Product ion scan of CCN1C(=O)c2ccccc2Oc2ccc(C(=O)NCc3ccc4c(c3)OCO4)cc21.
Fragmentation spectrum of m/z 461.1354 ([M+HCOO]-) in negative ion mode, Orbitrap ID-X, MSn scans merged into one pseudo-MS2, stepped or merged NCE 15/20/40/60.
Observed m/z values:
44.998[21],148.040[5],176.035[4],209.048[5],210.056[2],212.072[2],238.087[12],256.098[4],415.130[100]
